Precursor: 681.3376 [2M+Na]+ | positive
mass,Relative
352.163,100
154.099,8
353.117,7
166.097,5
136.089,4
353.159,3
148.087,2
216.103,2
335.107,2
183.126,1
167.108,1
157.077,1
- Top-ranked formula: C18H23N3O3
- SMILES: CC1C(=O)NCCN1C(=O)C1CCCN(C(=O)c2ccccc2)C1
- Compound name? 4-(1-benzoylpiperidine-3-carbonyl)-3-methylpiperazin-2-one
- Instrument: Bruker timsTOF Pro 2
- Which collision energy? 60 eV
- Collision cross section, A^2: 252.5
